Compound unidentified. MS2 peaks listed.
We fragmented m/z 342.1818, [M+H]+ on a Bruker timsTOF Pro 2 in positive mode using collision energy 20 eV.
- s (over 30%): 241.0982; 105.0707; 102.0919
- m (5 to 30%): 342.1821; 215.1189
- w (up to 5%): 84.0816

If [M+H]+ is correct, the neutral compound is 342.1818 - 1.0073 = 341.1745 Da.
40 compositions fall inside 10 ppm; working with C19H23N3O3 (+1.7 ppm; RDBE 10).
Observed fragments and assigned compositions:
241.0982 C14H13N2O2+, loss of C5H11NO
215.1189 C13H15N2O+, loss of C6H9NO2
105.0707 C8H9+, loss of C11H15N3O3
102.0919 C5H12NO+, loss of C14H12N2O2
84.0816 C5H10N+, loss of C14H14N2O3
This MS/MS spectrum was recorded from Cc1ccc(Cn2cccc(NC(=O)N3CCCC3CO)c2=O)cc1, which has the formula C19H23N3O3.
